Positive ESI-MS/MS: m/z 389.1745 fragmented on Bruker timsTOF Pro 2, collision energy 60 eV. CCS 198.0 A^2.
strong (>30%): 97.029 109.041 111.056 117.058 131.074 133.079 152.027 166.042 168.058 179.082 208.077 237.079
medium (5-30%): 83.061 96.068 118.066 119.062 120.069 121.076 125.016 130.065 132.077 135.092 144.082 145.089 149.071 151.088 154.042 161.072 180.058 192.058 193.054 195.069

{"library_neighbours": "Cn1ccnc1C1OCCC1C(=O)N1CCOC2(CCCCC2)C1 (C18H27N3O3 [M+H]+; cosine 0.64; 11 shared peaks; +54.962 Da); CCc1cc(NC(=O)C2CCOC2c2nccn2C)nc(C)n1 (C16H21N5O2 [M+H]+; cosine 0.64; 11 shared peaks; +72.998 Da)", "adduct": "[M+H]+", "neutral_mass": "388.1666", "formula": "C20H25ClN4O2", "precursor_ion": "C20H26ClN4O2+", "fragments": "179.082 C9H11N2O2+, 168.058 C9H11ClN+, 166.042 C9H9ClN+, 152.027 C8H7ClN+, 131.074 C9H9N+, 111.056 C5H7N2O+, 109.041 C5H5N2O+, 97.029 C5H5O2+", "smiles": "Cc1ccc(Cl)cc1N1CCN(C(=O)C2CCOC2c2nccn2C)CC1"}
